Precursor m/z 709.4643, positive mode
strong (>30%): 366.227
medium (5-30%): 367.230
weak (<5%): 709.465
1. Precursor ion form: [2M+Na]+
2. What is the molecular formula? C19H29N5O
3. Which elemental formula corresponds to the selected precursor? C38H58N10NaO2+
4. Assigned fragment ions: 366.227 C19H29N5NaO+
5. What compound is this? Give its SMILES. CCC(CC)n1nc(C(=O)N2CCC(Cc3cnn(C)c3)C2)cc1C
6. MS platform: Bruker timsTOF Pro 2
7. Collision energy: 20 eV
8. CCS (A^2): 260.1
